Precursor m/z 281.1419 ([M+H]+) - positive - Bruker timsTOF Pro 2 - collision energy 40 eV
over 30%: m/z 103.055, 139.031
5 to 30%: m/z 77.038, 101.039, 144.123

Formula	C15H21ClN2O
Smiles	CCC(N)C(=O)N(C1CC1)C(C)c1ccc(Cl)cc1
